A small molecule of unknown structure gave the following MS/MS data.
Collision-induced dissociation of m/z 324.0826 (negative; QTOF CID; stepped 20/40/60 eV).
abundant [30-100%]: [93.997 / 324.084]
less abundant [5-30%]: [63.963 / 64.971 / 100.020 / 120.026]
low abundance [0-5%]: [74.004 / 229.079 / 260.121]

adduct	[M-H]-
fragments	120.026 C7H3FN-; 93.997 CH4NO2S-; 64.971 HO2S-
formula	C14H16FN3O3S
groups	amide; nitrile; sulfonamide; benzene ring; piperidine; aryl fluoride
smiles	C1CC(S(=O)(=O)NC)CN(C(=O)c2ccc(F)c(C#N)c2)C1
name	1-(3-cyano-4-fluorobenzoyl)-N-methylpiperidine-3-sulfonamide
